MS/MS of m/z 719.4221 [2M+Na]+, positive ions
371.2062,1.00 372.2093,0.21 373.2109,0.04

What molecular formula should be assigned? C18H28N4O3
Calculated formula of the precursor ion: C36H56N8NaO6+
Formula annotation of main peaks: 371.2062 C18H28N4NaO3+
Instrument: Bruker timsTOF Pro 2
Energy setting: 40 eV
CCS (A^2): 264.4
